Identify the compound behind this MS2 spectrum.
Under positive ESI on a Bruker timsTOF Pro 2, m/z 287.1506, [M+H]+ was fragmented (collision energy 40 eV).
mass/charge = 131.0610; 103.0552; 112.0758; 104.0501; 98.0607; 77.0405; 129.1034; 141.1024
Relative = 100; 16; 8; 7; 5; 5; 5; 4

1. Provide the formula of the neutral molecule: C15H18N4O2
2. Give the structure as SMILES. O=C(Cn1ncc2ccccc21)N1CCOC2CNCC21
